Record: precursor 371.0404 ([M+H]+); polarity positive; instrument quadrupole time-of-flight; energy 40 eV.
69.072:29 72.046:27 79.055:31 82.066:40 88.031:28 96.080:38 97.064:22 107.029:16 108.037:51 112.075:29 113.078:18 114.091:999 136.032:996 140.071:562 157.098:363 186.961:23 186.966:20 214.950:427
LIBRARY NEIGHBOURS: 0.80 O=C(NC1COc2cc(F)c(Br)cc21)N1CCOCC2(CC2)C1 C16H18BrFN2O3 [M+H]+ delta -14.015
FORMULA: C15H16BrFN2O3
FRAGMENTS: 214.950 C8H5BrFO+, 157.098 C7H13N2O2+, 140.071 C7H10NO2+, 136.032 C8H5FO+, 114.091 C6H12NO+, 108.037 C7H5F+, 96.080 C6H10N+, 82.066 C5H8N+
GROUPS: urea, benzene ring, morpholine, pyrrolidine, aryl fluoride, aryl bromide
SMILES: c12cc(Br)c(F)cc1OCC2NC(=O)N1C2CCC1COC2
